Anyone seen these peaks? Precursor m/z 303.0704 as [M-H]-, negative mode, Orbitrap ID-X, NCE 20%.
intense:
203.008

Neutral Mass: 304.0783
Formula: C11H11F3N4O3
Fragments: 203.008 C7H2F3N2O2-
Smiles: C1CN(C(=O)Nc2cc(C(F)(F)F)c[nH]c2=O)CC(=O)N1
